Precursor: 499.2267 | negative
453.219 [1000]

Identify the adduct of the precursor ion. [M+HCOO]-. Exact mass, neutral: 454.2275. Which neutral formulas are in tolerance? C23H38ClF3OS (+0.2 ppm), C20H33F3N2O6 (-1.3 ppm), C17H34N4O10 (+2.2 ppm), C19H31FN8O2S (+2.3 ppm), C19H36F5O4P (+3.0 ppm); 70 CHNOPSFCl formulas within 5 ppm. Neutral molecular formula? C17H34N4O10. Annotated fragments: 453.219 C17H33N4O10-. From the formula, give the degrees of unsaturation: 3. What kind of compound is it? Organic oxygen compounds > Organooxygen compounds > Carbohydrates and carbohydrate conjugates. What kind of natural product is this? Carbohydrates / Polyols / Amino cyclitols. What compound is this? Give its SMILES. NCC1OC(OC2C(N)CC(N)C(O)C2OC2OC(CO)C(O)C2O)C(N)C(O)C1O. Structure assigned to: ribostamycin. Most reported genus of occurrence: Streptomyces. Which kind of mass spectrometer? Orbitrap ID-X. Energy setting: NCE 15%.
